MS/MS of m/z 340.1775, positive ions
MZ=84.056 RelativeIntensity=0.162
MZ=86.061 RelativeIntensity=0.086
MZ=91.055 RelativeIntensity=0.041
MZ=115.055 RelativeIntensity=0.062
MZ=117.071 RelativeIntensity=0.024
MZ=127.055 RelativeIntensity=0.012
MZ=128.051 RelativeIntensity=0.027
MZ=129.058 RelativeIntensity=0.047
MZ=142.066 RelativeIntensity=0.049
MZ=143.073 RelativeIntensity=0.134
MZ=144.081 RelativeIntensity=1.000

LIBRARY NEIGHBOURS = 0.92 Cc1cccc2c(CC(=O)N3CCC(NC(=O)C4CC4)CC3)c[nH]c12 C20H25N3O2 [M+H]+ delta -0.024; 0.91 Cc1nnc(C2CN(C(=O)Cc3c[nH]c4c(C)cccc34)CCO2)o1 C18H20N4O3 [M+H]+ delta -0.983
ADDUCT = [M+H]+
NEUTRAL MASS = 339.1695
FORMULA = C18H21N5O2
GROUPS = amide, benzene ring, indole, morpholine
SMILES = Cc1cccc2[nH]cc(CC(=O)N3CCOCC3c3ncnn3C)c12
INSTRUMENT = Bruker timsTOF Pro 2
COLLISION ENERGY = 60 eV
CCS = 175.1
